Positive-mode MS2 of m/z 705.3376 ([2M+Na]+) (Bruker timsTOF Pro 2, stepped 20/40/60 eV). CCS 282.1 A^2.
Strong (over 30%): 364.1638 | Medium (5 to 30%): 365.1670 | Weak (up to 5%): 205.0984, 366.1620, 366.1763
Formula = C19H23N3O3
Fragments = 364.1638 C19H23N3NaO3+
Smiles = COc1cccc(NC2CCN(C(=O)c3cc(C4CC4)on3)CC2)c1
